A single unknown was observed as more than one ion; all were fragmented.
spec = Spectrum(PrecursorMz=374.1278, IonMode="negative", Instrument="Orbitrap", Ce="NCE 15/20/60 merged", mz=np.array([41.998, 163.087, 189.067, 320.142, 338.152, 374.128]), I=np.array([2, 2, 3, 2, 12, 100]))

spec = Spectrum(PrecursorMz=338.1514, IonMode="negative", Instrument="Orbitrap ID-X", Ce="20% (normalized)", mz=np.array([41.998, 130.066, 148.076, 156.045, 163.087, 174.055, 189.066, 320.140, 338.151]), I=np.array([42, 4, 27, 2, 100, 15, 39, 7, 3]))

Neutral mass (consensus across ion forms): 339.1584 from 374.1278 as [M+Cl]-, 339.1587 from 338.1514 as [M-H]-
Question: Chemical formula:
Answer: C19H21N3O3
Question: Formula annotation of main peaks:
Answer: from the [M-H]- precursor, 189.066 C10H9N2O2-; 174.055 C10H8NO2-; 163.087 C9H11N2O-; 148.076 C9H10NO-; 41.998 CNO-
Question: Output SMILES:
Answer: C1c2ccccc2C(NC(=O)NCCNC(=O)c2ccccc2)C1O
